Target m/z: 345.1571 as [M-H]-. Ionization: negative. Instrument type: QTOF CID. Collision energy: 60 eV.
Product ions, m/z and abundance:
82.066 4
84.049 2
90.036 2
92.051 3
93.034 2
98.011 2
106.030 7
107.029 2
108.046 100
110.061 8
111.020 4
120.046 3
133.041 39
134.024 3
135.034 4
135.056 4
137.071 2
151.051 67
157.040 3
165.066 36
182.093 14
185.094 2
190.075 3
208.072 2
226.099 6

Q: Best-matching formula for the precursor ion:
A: C17H21N4O4-
Q: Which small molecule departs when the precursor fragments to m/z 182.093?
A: C9H9NO2
Q: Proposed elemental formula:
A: C17H22N4O4
Q: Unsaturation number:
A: 9
Q: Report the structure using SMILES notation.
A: CCOc1nc(C)ccc1C(=O)NCC1CCCC12NC(=O)NC2=O
